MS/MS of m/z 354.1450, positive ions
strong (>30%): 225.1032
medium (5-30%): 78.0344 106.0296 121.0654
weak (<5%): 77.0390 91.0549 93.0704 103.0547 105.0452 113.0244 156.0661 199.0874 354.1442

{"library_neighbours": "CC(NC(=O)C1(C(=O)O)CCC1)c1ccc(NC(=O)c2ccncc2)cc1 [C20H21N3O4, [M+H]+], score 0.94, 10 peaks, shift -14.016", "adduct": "[M+H]+", "formula": "C19H19N3O4", "fragments": "225.1032 C14H13N2O+, 106.0296 C6H4NO+, 78.0344 C5H4N+", "smiles": "c1cc(C(C)NC(=O)C2(C(=O)O)CC2)ccc1NC(=O)c1ccncc1", "instrument": "Bruker timsTOF Pro 2", "collision_energy": "stepped 20/40/60 eV", "ccs": "150.6"}
